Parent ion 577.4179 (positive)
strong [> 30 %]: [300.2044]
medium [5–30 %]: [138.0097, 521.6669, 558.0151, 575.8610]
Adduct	[2M+Na]+
Neutral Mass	277.2154
Formula	C16H27N3O
Name	3-(1-cyclopropylethyl)-3-methyl-1-[4-(1-methyl-1H-pyrrol-2-yl)butan-2-yl]urea
Smiles	CC(CCc1cccn1C)NC(=O)N(C)C(C)C1CC1
Instrument	Bruker timsTOF Pro 2
Collision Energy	40 eV
